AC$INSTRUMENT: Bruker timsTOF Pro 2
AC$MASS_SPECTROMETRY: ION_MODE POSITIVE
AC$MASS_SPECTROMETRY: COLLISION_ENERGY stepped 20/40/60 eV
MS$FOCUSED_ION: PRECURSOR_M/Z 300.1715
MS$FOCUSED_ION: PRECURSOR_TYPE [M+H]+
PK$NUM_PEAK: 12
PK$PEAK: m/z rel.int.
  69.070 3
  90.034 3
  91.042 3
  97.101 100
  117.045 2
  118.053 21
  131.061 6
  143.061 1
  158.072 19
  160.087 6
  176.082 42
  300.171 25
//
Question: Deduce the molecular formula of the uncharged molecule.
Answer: C17H21N3O2
Question: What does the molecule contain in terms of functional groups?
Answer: amide; benzene ring
Question: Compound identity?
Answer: N-{2-[5-(1-ethylcyclopentyl)-1,2,4-oxadiazol-3-yl]phenyl}acetamide
Question: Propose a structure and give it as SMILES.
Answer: CCC1(c2nc(-c3ccccc3NC(C)=O)no2)CCCC1
